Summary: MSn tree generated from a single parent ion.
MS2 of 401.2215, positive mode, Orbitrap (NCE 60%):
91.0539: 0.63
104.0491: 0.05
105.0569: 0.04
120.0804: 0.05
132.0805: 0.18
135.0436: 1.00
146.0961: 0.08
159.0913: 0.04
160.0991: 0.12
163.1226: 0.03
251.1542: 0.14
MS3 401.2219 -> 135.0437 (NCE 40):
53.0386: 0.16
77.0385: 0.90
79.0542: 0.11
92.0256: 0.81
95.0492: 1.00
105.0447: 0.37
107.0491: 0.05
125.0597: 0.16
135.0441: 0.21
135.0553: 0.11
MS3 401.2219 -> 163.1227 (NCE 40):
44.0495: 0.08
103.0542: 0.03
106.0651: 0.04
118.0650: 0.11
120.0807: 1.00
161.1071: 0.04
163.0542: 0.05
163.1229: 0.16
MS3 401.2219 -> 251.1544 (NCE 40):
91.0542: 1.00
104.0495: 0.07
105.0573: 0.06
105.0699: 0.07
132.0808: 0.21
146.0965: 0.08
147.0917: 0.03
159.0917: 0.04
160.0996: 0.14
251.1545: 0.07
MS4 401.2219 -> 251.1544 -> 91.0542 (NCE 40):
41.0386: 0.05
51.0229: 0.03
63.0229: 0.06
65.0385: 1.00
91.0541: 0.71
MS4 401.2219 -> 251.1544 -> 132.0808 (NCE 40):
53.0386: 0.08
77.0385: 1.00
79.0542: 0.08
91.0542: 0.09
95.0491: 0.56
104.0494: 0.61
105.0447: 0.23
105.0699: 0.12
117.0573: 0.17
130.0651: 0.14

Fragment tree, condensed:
C26H29N2O2+ -(C18H22N2)-> C8H7O2+
C26H29N2O2+ -(C16H14O2)-> C10H15N2+
C26H29N2O2+ -(C9H10O2)-> C17H19N2+ -(C10H12N2)-> C7H7+
C26H29N2O2+ -(C9H10O2)-> C17H19N2+ -(C8H9N)-> C9H10N+
{"adduct": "[M+H]+", "formula": "C26H28N2O2", "smiles": "COc1ccc(C(=O)CC(c2ccccc2)N2CCN(c3ccccc3)CC2)cc1"}
